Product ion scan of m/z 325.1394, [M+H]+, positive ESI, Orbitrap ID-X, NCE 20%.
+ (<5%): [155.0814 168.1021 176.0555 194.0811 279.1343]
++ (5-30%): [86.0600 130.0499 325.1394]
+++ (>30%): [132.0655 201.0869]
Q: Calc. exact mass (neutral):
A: 324.1321
Q: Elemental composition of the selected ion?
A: C15H21N2O6+
Q: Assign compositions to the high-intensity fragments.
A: 201.0869 C8H13N2O4+, 168.1021 C9H14NO2+, 132.0655 C5H10NO3+, 130.0499 C5H8NO3+, 86.0600 C4H8NO+
Q: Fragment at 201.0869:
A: C8H13N2O4+
Q: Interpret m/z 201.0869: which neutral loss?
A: C7H8O2
Q: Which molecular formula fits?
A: C15H20N2O6
Q: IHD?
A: 7
Q: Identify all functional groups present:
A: carboxylic acid, methoxy, urea, benzene ring, morpholine
Q: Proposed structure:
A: c1cc(OCCNC(=O)N2CCOC(C(=O)O)C2)ccc1OC
